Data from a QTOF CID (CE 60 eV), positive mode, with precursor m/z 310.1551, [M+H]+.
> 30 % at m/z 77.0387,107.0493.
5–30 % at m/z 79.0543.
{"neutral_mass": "309.1477", "formula": "C18H19N3O2", "precursor_ion": "C18H20N3O2+", "diagnostic_ions": "77.0387 = phenyl", "smiles": "Cc1ccc(-c2noc(CN(C)Cc3cccc(O)c3)n2)cc1"}
